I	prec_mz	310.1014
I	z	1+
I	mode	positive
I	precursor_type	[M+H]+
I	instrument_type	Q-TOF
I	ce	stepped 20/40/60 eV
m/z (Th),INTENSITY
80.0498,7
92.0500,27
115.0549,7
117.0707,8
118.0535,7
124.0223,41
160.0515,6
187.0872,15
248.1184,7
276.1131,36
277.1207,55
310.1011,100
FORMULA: C17H15N3OS
SMILES: c1cccc(-c2[nH]c(SCc3ccccn3)nc(=O)c2C)c1
NAME: 5-methyl-6-phenyl-2-{[(pyridin-2-yl)methyl]sulfanyl}-1,4-dihydropyrimidin-4-one
